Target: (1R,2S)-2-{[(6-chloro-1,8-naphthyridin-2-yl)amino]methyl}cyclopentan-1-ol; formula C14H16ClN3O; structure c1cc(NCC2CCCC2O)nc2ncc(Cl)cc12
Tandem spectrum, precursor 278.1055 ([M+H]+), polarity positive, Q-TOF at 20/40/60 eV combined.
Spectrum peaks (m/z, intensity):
>30%: 163.007 180.033 192.033 260.095 278.106
5-30%: 77.039 79.055 81.070 135.996
<5%: 100.019 127.030
